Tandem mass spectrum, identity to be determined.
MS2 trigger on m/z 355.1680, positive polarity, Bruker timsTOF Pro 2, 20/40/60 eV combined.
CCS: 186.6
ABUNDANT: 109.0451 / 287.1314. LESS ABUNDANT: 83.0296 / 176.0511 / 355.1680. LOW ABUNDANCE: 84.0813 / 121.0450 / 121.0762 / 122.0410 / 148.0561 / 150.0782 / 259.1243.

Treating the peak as [M+H]+ leaves a neutral of 355.1680 - 1.0073 = 354.1607 Da.
Formula: C18H19FN6O, +0.8 ppm, RDBE 12 (one of 62 candidates at 10 ppm).
Explaining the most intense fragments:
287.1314 C15H16FN4O+, loss of C3H4N2
109.0451 C7H6F+, loss of C11H14N6O; fluorobenzyl
Which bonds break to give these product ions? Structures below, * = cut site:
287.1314 *CC1CCCN1C(=O)c1cn(Cc2cccc(F)c2)nn1
109.0451 *Cc1cccc(F)c1
Hit: 1-[(3-fluorophenyl)methyl]-4-{2-[(1H-imidazol-1-yl)methyl]pyrrolidine-1-carbonyl}-1H-1,2,3-triazole, C18H19FN6O, c1c(C(=O)N2CCCC2Cn2ccnc2)nnn1Cc1cccc(F)c1
